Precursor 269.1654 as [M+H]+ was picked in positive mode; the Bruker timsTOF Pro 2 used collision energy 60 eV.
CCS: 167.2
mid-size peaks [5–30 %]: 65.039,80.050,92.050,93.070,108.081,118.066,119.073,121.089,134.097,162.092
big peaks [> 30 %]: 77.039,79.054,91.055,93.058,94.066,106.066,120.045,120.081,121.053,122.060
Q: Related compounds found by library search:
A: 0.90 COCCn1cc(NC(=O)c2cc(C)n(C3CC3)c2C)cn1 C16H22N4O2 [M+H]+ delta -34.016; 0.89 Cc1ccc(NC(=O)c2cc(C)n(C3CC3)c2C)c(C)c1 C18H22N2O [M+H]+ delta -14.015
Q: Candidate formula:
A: C17H20N2O
Q: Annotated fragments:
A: 106.066 C7H8N+, 94.066 C6H8N+, 91.055 C7H7+, 79.054 C6H7+, 77.039 C6H5+
Q: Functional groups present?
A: amide; benzene ring
Q: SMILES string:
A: c1cc(NC(=O)c2cc(C)n(C3CC3)c2C)ccc1C
